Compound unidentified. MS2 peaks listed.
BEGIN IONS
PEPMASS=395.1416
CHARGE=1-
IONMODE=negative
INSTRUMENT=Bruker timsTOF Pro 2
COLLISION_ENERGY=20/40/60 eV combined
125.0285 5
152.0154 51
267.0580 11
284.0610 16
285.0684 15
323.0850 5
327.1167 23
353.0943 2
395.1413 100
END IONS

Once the [M-H]- adduct is accounted for, M = 395.1416 + 1.0073 = 396.1489 Da.
Q: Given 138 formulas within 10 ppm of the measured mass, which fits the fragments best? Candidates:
C13H23F2N6O4P +0.6 ppm, 100%
C22H21FN2O4 +0.9 ppm, 100%
C15H21FN8O2S -0.9 ppm, 98%
C16H25N6O2PS -2.2 ppm, 100%
C14H25FN4O6S +2.5 ppm, 100%
Result: C22H21FN2O4 (+0.9 ppm, RDBE 13). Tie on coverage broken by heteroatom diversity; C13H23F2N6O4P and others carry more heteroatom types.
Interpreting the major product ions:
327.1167 C18H16FN2O3-, loss of C4H4O
323.0850 C18H12FN2O3-, loss of C4H8O
285.0684 C15H10FN2O3-, loss of C7H10O
284.0610 C15H9FN2O3-, loss of C7H11O
267.0580 C15H8FN2O2-, loss of C7H12O2
152.0154 C7H3FNO2-, loss of C15H17NO2
125.0285 C6H4FNO-, loss of C16H16NO3
The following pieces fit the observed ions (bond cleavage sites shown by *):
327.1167 *C(=O)Nc1cc(C(=O)Nc2ccc(F)cc2OCCC)ccc1C
323.0850 *c1cc(F)ccc1NC(=O)c1ccc(*)c(NC(=O)c2ccco2)c1
285.0684 *Oc1cc(F)ccc1NC(=O)c1ccc(C)c(NC(*)=O)c1
284.0610 *Oc1cc(F)ccc1NC(=O)c1ccc(C)c(NC(*)=O)c1
Confirmed: CCCOc1cc(F)ccc1NC(=O)c1ccc(C)c(NC(=O)c2ccco2)c1 (C22H21FN2O4).
